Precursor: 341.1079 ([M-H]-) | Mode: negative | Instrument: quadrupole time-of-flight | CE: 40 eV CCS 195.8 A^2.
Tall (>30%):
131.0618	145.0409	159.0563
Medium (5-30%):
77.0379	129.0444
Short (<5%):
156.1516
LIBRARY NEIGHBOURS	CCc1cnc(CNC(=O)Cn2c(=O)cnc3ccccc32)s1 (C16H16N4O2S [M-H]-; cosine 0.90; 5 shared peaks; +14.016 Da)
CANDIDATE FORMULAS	C17H18N4O2S (+0.4 ppm), C10H23N4O5PS (+7.3 ppm), C14H20Cl2N6 (+7.4 ppm), C13H21ClF6O (-9.8 ppm); 75 CHNOPSFCl formulas within 10 ppm
FORMULA	C17H18N4O2S
PRECURSOR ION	C17H17N4O2S-
FRAGMENTS	159.0563 C9H7N2O-; 145.0409 C8H5N2O-; 131.0618 C8H7N2-
SMILES	CC(C)c1csc(CNC(=O)Cn2c(=O)cnc3ccccc32)n1
NAME	2-(2-oxo-1,2-dihydroquinoxalin-1-yl)-N-{[4-(propan-2-yl)-1,3-thiazol-2-yl]methyl}acetamide
